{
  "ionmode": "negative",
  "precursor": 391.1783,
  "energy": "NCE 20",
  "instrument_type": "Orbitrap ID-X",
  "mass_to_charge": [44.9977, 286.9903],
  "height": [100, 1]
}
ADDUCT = [M+HCOO]-
FORMULA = C21H22N4O
SMILES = Cc1ccccc1C1CC(N(C(=O)c2cnc3nccn3c2)C2CC2)C1
